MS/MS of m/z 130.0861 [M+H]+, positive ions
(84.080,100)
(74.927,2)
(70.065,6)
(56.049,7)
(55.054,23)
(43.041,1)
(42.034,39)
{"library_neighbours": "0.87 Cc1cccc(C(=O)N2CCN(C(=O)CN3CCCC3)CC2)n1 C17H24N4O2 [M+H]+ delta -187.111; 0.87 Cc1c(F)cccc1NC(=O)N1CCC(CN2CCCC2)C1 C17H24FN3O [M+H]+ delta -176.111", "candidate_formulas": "C6H11NO2 (-1.2 ppm)", "formula": "C6H11NO2", "fragments": "84.080 C5H10N+; 55.054 C4H7+; 42.034 C2H4N+", "name": "2-(Pyrrolidin-1-yl)acetic acid", "smiles": "O=C(O)CN1CCCC1", "instrument": "Orbitrap ID-X", "collision_energy": "NCE 60"}
